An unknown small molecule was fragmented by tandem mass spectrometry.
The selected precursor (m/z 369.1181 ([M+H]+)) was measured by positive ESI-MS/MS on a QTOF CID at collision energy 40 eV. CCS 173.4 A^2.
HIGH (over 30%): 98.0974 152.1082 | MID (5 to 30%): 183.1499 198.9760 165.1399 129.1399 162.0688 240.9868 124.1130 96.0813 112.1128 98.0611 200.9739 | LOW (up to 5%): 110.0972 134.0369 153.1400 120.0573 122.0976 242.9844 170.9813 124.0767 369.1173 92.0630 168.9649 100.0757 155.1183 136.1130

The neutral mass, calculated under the [M+H]+ assumption, is 369.1181 - 1.0073 = 368.1108 Da.
The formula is C17H25BrN2O2 (+2.4 ppm, RDBE 6).
Fragment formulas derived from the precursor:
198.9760 C8H8BrO+, loss of C9H18N2O
183.1499 C10H19N2O+, loss of C7H7BrO
165.1399 C10H17N2+, loss of C7H9BrO2
152.1082 C9H14NO+, loss of C8H12BrNO
98.0974 C6H12N+, loss of C11H14BrNO2
Fragment-to-structure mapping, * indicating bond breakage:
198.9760 *COc1ccc(C)cc1Br
183.1499 *CCC(=O)N1CCCC(CNC)C1
152.1082 *CCC(=O)N1CCCC(C*)C1
Hence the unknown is CNCC1CCCN(C(=O)CCOc2ccc(C)cc2Br)C1, corresponding to C17H25BrN2O2.
